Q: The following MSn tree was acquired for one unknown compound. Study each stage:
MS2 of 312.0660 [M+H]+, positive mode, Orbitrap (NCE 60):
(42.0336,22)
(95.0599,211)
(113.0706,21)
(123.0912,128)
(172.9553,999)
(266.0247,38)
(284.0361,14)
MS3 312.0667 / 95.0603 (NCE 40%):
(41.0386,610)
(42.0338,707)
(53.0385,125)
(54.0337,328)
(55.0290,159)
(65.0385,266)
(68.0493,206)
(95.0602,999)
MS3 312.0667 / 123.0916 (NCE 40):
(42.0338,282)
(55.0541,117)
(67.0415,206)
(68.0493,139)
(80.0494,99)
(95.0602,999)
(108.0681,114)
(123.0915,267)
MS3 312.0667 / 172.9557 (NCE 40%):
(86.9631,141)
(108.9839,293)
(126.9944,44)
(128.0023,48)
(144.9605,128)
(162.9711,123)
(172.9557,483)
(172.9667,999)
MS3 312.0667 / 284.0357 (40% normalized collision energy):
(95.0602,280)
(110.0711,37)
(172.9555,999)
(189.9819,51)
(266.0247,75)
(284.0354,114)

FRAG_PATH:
C14H16Cl2N3O+, minus C9H9Cl2NO gives C5H7N2+
C14H16Cl2N3O+, minus C7H5Cl2NO gives C7H11N2+
C14H16Cl2N3O+, minus C7H13N3 gives C7H3Cl2O+
C14H16Cl2N3O+, minus C2H4 gives C12H12Cl2N3O+
FORMULA: C14H15Cl2N3O
SMILES: CCn1nc(C)c(NC(=O)c2c(Cl)cccc2Cl)c1C
